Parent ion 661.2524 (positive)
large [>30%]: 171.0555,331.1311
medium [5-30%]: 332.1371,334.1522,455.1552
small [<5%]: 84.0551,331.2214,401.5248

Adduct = [2M+H]+
Formula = C18H14N6O
Fragments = 331.1311 C18H15N6O+, 171.0555 C10H7N2O+
Groups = amide; benzene ring; pyrazole
Smiles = O=C(Nc1cccc(-c2nnc[nH]2)c1)c1ccn(-c2ccccc2)n1
Name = 1-phenyl-N-[3-(4H-1,2,4-triazol-3-yl)phenyl]-1H-pyrazole-3-carboxamide
Instrument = Bruker timsTOF Pro 2
Collision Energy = stepped 20/40/60 eV
Ccs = 254.2
